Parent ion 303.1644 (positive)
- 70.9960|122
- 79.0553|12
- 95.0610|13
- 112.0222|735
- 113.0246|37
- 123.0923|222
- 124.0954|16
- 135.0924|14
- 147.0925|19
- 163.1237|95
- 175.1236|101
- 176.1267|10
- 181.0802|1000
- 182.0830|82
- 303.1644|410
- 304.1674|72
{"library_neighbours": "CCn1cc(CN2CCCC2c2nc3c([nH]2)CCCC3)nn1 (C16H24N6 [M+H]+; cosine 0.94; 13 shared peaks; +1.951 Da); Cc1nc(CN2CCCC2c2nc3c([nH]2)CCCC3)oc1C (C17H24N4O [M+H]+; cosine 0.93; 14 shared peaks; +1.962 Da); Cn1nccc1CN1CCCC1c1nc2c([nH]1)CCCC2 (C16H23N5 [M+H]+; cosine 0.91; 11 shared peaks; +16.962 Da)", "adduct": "[M+H]+", "formula": "C16H22N4S", "smiles": "Cc1nc(CN2CCCC2c2nc3c([nH]2)CCCC3)cs1", "instrument": "Bruker timsTOF Pro 2", "collision_energy": "stepped 20/40/60 eV", "ccs": "171.2"}
